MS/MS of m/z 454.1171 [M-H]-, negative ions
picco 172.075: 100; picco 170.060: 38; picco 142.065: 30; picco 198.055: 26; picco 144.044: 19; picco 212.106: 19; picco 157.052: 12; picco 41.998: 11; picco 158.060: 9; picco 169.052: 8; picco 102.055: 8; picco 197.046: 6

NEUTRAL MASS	455.1248
CANDIDATE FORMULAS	C23H22ClN3O5 (-0.9 ppm), C22H22FN5OS2 (-1.3 ppm), C16H21F4N5O4S (-1.5 ppm), C24H26ClN3S2 (-2.8 ppm), C19H29ClF2NO3PS (-4.1 ppm); 142 CHNOPSFCl formulas within 5 ppm
FORMULA	C23H22ClN3O5
FRAGMENTS	41.998 CNO-
SMILES	CCC(NC(=O)C(Cc1cc(=O)[nH]c2ccccc12)NC(=O)c1ccc(Cl)cc1)C(=O)O
INSTRUMENT	Orbitrap ID-X
COLLISION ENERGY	NCE 60%
